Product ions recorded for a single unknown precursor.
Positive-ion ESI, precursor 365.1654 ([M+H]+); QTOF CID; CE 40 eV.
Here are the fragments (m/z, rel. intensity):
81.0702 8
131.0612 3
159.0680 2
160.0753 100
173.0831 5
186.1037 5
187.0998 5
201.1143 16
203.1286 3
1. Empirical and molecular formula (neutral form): C17H24N4O3S
2. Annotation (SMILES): CC(C)n1cnnc1-c1ccccc1NS(=O)(=O)CC1CCCCO1
